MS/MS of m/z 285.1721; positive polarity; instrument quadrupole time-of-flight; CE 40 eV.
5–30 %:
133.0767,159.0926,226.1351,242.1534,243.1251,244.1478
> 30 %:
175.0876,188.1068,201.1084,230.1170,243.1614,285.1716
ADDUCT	[M+H]+
NEUTRAL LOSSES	C2H2O (ketene) to 243.1614
FORMULA	C16H20N4O
RDBE	9
GROUPS	amide; benzene ring
SMILES	n12c(nnc1-c1ccc(C)c(NC(C)=O)c1)CCCCC2
NAME	N-(2-methyl-5-{5H,6H,7H,8H,9H-[1,2,4]triazolo[4,3-a]azepin-3-yl}phenyl)acetamide
